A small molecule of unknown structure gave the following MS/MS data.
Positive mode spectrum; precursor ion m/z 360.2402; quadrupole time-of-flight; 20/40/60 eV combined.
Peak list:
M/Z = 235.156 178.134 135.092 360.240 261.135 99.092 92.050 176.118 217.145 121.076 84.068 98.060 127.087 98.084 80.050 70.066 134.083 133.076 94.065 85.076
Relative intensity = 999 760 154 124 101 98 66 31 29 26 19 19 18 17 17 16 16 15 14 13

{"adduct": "[M+H]+", "formula": "C19H29N5O2", "smiles": "O=C(NCC(=O)N1CCN(Cc2ccccn2)CC1)NC1CCCCC1"}
